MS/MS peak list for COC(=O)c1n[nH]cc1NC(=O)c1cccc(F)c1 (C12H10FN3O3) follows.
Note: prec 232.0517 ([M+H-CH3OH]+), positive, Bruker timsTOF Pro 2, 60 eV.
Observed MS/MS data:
mz,intensity,formula
73.008,2,
74.016,14,
75.024,34,
81.010,5,
95.030,100,C6H4F+
107.030,5,C7H4F+
122.041,3,C7H5FN+
123.024,4,C7H4FO+
123.036,3,
Collision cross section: 149.2
